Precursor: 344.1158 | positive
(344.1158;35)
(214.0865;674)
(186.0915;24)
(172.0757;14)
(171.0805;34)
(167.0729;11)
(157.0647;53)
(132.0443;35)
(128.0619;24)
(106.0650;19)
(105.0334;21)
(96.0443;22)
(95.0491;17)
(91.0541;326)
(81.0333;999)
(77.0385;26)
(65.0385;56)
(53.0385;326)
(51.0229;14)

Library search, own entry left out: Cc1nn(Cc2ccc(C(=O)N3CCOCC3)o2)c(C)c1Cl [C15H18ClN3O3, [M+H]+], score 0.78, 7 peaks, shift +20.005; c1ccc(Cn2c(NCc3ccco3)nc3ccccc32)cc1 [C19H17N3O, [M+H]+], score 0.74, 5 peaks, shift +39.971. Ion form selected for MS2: [M+H]+. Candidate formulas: C17H18N3O3P (-0.2 ppm), C18H18ClN3O2 (-0.7 ppm), C16H14FN5O3 (+1.3 ppm), C12H19F2NO8 (+1.9 ppm), C12H18F4N3O2P (+3.6 ppm); 30 CHNOPSFCl formulas within 5 ppm. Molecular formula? C18H18ClN3O2. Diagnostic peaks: 91.0541 = benzyl/tropylium, 77.0385 = phenyl. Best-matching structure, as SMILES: c1cccc(CNC(=O)c2ccc(Cn3nc(C)c(Cl)c3C)o2)c1. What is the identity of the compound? N-benzyl-5-[(4-chloro-3,5-dimethyl-1H-pyrazol-1-yl)methyl]-2-furamide. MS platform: Orbitrap ID-X, MSn scans merged into one pseudo-MS2. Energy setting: NCE 15/20/40/60 merged.
